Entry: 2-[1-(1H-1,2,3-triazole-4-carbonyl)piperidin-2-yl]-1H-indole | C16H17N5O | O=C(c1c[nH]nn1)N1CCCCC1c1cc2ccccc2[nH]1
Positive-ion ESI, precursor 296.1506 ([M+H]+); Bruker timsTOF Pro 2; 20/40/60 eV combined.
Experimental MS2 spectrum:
• 184.1130 | 999
• 179.0929 | 547
• 165.0784 | 184
• 123.0928 | 152
• 69.0716 | 67
• 170.0955 | 67
• 99.0563 | 65
• 79.0549 | 60
• 154.0645 | 59
• 156.0790 | 44
